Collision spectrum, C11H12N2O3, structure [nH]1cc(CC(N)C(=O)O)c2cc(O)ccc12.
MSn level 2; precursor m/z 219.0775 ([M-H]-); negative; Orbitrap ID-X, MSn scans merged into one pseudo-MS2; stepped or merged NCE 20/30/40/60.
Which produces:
**30-100%** 132.045 [C8H6NO-]; 144.045 [C9H6NO-]
**5-30%** 74.024 [C2H4NO2-]; 104.050 [C7H6N-]; 131.037 [C8H5NO-]; 157.053 [C10H7NO-]; 158.061 [C10H8NO-]; 219.076 [C11H11N2O3-]
**0-5%** 116.050 [C8H6N-]; 118.030; 131.082; 175.087 [C10H11N2O-]
